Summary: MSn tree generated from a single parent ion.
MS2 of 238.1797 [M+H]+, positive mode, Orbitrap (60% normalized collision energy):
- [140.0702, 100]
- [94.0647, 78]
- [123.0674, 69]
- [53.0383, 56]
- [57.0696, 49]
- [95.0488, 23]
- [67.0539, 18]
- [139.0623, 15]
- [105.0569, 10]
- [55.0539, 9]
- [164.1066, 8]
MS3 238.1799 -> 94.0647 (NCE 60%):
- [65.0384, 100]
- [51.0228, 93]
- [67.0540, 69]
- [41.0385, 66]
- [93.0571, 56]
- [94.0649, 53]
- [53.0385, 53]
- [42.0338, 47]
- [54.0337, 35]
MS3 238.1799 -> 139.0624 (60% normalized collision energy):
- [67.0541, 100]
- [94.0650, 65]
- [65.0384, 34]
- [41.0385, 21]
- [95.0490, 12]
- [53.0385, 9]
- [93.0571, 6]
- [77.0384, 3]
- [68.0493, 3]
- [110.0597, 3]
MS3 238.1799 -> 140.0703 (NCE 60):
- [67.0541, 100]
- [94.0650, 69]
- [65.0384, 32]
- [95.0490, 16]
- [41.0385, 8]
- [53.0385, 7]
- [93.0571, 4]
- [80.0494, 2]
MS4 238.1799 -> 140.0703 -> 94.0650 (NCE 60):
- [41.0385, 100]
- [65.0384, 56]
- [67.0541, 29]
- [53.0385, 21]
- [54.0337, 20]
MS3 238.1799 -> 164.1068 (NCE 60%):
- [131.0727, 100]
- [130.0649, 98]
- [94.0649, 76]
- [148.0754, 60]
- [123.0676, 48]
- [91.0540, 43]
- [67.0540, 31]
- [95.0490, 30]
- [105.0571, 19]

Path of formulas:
C14H24NO2+ -(C8H16O2)-> C6H8N+
C14H24NO2+ -(C7H15)-> C7H9NO2+
C14H24NO2+ -(C7H14)-> C7H10NO2+ -(CH2O2)-> C6H8N+
C14H24NO2+ -(C4H10O)-> C10H14NO+
Neutral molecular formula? C14H23NO2
What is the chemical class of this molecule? Organoheterocyclic compounds > Pyridines and derivatives > Hydropyridines
Name: Piroctone
Give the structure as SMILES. Cc1cc(CC(C)CC(C)(C)C)n(O)c(=O)c1
